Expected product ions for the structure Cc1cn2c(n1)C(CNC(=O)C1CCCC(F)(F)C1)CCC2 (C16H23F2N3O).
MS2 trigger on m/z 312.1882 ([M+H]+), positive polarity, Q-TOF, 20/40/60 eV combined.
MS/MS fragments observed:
- big peaks: 149.108 [C9H13N2+] 312.190 [C16H24F2N3O+]
- mid-size peaks: 133.077 [C8H9N2+] 134.084 [C8H10N2+] 135.092 [C8H11N2+] 136.099 [C8H12N2+] 166.134 [C9H16N3+] 292.182 [C16H23FN3O+]
- small peaks: 79.055 95.061 99.061 [C6H8F+] 121.076 [C7H9N2+] 137.107 [C8H13N2+]
